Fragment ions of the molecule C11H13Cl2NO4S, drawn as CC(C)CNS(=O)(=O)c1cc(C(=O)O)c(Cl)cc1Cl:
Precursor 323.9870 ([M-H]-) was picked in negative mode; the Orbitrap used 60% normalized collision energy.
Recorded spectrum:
mz	int
63.9619	17
64.9697	31
73.0078	20
108.9844	100
122.9874	11
123.9952	22
208.0424	6
244.0195	47
